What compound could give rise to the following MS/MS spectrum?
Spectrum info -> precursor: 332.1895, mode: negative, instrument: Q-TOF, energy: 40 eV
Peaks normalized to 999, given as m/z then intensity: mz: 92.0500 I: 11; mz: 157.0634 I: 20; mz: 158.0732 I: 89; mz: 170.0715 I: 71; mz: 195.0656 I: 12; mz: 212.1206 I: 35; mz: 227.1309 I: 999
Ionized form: [M-H]-. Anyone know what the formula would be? C20H23N5. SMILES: c1ccc(-c2nc(C3CCCN(CCc4cccnc4)C3)n[nH]2)cc1.
